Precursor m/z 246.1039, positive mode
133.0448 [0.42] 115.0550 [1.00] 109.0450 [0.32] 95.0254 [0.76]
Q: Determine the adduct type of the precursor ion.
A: [M+H]+
Q: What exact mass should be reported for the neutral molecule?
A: 245.0964
Q: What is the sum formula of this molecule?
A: C13H12FN3O
Q: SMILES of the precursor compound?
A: O=C(NC1CCc2c(F)cccc21)c1cc[nH]n1
Q: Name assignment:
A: N-(4-fluoro-2,3-dihydro-1H-inden-1-yl)-1H-pyrazole-3-carboxamide
Q: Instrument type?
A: Bruker timsTOF Pro 2
Q: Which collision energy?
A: 60 eV
Q: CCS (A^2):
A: 236.7
